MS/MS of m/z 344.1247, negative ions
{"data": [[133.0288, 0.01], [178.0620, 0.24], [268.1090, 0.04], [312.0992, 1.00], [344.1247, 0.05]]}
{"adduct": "[M-H]-", "candidate_formulas": "C17H19N3O5 (-1.4 ppm), C10H22ClF2N7S (+1.7 ppm), C12H22F3N3O3S (-4.1 ppm), C20H18F3NO (-6.0 ppm), C12H20ClF4N5 (-6.8 ppm); 62 CHNOPSFCl formulas within 10 ppm", "formula": "C17H19N3O5", "fragments": "312.0992 C16H14N3O4-, 268.1090 C15H14N3O2-, 178.0620 C8H8N3O2-", "smiles": "COC(=O)c1[nH]c(C)cc1NC(=O)CNC(=O)Cc1ccc(O)cc1", "instrument": "Bruker timsTOF Pro 2", "collision_energy": "20 eV", "ccs": "171.5"}
